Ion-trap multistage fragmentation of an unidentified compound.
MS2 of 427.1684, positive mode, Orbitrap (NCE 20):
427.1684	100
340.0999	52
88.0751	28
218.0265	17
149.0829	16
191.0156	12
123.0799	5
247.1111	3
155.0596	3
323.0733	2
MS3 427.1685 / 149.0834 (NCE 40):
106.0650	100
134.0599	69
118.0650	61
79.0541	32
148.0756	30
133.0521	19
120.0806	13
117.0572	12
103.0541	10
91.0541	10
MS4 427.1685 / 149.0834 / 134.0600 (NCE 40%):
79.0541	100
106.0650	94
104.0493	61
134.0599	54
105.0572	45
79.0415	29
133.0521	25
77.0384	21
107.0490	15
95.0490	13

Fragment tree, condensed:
C23H27N2O4S+, minus C14H16NO3S gives C9H11NO+, minus CH3 gives C8H8NO+
{"adduct": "[M+H]+", "formula": "C23H26N2O4S", "smiles": "COc1cccc(C(CNS(=O)(=O)c2cccc3ccccc23)N2CCOCC2)c1"}
